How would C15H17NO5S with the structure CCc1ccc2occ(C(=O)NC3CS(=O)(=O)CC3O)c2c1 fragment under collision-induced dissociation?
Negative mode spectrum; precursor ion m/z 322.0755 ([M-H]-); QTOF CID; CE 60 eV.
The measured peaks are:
130.042 [100] [C9H6O-]
145.066 [53] [C10H9O-]
63.963 [31] [O2S-]
78.987 [29] [CH3O2S-]
172.054 [12] [C11H8O2-]
187.076 [10] [C12H11O2-]
159.080 [5]
131.052 [2]
CCS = 174.2
